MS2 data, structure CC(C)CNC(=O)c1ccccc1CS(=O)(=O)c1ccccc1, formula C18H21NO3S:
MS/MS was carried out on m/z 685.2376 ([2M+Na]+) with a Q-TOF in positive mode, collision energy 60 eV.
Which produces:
134.0606[6]|164.9982[2]|190.1232[56]|198.0897[8]|212.1059[3]|354.1143[100]
CCS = 255.1
